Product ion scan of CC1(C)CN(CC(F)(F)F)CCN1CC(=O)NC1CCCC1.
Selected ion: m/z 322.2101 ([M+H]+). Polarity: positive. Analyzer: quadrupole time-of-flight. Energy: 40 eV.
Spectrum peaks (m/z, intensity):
# Product m/z	Intensity
209.127	1.000
180.100	0.599
169.134	0.360
98.097	0.310
84.082	0.252
72.045	0.192
126.053	0.175
101.072	0.170
197.166	0.120
153.065	0.077
152.069	0.069
112.037	0.065
194.103	0.057
322.211	0.054
110.022	0.050
124.037	0.047
178.084	0.046
138.053	0.043
86.097	0.042
166.084	0.039
CCS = 177.3
